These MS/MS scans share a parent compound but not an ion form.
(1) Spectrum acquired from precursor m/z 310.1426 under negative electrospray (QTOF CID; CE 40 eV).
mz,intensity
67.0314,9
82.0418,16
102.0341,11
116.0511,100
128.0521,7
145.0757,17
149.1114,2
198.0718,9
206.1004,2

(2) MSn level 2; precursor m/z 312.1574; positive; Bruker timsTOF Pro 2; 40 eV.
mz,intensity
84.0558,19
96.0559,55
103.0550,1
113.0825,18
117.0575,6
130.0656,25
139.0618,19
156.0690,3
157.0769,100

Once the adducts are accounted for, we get 311.1499 from 310.1426 as [M-H]-, 311.1501 from 312.1574 as [M+H]+.
Question: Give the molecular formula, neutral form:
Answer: C15H17N7O
Question: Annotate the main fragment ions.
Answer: from the [M-H]- precursor, 128.0521 C9H6N-; 116.0511 C8H6N-; 102.0341 C7H4N-; 82.0418 C3H4N3-; 67.0314 C3H3N2-
Question: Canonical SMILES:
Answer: Cn1ncnc1CNC(=O)NCc1ccccc1-n1cccn1
